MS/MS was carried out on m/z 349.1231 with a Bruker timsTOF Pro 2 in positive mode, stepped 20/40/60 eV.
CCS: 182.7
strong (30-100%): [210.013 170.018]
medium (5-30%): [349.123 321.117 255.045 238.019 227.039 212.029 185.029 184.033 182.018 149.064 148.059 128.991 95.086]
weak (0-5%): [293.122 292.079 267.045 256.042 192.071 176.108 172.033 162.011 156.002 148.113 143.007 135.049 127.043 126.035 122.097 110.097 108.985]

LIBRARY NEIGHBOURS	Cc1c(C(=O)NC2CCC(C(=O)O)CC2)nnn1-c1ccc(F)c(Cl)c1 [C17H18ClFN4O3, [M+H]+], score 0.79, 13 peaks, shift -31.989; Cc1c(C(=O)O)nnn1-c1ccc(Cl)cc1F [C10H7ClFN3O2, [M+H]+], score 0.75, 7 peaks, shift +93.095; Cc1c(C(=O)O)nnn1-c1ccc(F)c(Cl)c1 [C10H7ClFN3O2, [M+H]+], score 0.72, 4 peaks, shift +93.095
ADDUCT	[M+H]+
NEUTRAL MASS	348.1153
FORMULA	C17H18ClFN4O
FRAGMENTS	255.045 C10H9ClFN4O+; 128.991 C6H3ClF+; 95.086 C7H11+
SMILES	Cc1c(C(=O)NCC2(C3CC3)CC2)nnn1-c1ccc(Cl)cc1F
